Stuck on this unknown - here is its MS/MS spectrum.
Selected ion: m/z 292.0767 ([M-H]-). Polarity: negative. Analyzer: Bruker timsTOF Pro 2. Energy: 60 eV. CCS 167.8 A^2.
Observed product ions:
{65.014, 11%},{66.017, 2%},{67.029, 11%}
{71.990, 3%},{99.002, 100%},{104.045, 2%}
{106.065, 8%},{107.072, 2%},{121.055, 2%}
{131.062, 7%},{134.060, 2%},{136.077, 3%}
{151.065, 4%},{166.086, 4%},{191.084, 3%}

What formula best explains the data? C13H15N3O3S
Translate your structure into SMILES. CCc1[nH]c(C(=O)Nc2nccs2)c(C)c1C(=O)OC
